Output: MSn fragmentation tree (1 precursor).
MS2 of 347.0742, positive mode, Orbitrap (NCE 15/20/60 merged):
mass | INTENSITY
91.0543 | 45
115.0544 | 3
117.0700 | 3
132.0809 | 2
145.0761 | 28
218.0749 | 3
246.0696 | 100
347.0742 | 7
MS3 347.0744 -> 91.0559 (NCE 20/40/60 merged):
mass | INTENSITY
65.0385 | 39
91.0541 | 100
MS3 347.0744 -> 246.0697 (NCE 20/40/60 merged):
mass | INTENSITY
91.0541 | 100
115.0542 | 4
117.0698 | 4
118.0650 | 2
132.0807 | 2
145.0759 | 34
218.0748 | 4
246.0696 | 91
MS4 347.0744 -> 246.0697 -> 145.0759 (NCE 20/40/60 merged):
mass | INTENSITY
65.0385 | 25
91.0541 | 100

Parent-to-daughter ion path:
C14H15N6OS2+ -(C2H3N3S)-> C12H12N3OS+
What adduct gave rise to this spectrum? [M+H]+. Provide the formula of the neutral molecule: C14H14N6OS2. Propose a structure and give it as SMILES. Cn1c(Cc2ccccc2)nnc1SCC(=O)Nc1nncs1.
